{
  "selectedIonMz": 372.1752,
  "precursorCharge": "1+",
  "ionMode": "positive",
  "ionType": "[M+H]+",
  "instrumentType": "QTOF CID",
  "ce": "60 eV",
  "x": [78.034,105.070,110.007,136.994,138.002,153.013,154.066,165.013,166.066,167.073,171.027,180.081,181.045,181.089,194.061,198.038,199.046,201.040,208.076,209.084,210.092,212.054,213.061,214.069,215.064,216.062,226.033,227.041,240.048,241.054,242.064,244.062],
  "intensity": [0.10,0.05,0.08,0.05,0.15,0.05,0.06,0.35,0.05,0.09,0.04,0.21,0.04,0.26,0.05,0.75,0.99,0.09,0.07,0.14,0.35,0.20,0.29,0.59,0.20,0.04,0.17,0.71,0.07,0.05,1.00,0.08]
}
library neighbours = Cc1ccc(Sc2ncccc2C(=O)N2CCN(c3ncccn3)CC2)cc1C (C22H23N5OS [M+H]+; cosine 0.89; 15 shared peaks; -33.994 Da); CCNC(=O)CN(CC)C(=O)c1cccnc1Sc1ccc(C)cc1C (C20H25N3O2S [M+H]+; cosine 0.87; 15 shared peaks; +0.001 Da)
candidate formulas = C28H21N (+1.4 ppm), C20H25N3O2S (+3.2 ppm), C16H29Cl2F2N3 (-7.4 ppm), C14H30NO8P (-8.0 ppm), C17H27Cl2N5 (+9.6 ppm); 69 CHNOPSFCl formulas within 10 ppm
formula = C20H25N3O2S
name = 2-(1-{2-[(3,4-dimethylphenyl)sulfanyl]pyridin-3-yl}-N-ethylformamido)-N-ethylacetamide
smiles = CCNC(=O)CN(CC)C(=O)c1cccnc1Sc1ccc(C)c(C)c1
